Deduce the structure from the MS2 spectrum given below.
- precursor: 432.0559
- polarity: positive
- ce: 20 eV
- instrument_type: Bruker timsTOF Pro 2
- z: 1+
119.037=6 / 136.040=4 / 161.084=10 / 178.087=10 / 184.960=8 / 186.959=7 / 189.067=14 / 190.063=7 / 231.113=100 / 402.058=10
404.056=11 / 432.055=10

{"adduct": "[M+H]+", "formula": "C19H18BrN3O4", "smiles": "CC(C)Oc1ccc(-c2nonc2NC(=O)COc2ccc(Br)cc2)cc1"}
